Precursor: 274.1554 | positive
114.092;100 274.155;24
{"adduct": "[M+H]+", "neutral_mass": "273.1477", "candidate_formulas": "C15H19N3O2 (+1.5 ppm), C10H22F3N3S (-1.9 ppm), C12H20FN3O3 (-2.7 ppm), C10H20ClN7 (+4.6 ppm), C8H16FN9O (+7.1 ppm); 12 CHNOPSFCl formulas within 10 ppm", "formula": "C15H19N3O2", "fragments": "114.092 C6H12NO+", "smiles": "N#Cc1ccc(NC(=O)CCN2CCCC2CO)cc1", "instrument": "Bruker timsTOF Pro 2", "collision_energy": "20 eV", "ccs": "172.6"}
